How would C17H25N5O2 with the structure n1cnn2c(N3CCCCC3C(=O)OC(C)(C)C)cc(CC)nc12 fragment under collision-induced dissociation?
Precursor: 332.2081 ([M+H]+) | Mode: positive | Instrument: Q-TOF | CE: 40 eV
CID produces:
84.0811	5	C5H10N+
123.0672	2
149.0830	2	C7H9N4+
164.0938	7	C7H10N5+
165.0776	4
176.0950	2	C8H10N5+
202.1092	2	C10H12N5+
204.1355	3
205.1442	2
230.1404	15	C12H16N5+
232.1554	3	C12H18N5+
248.1509	7	C12H18N5O+
276.1462	100	C13H18N5O2+
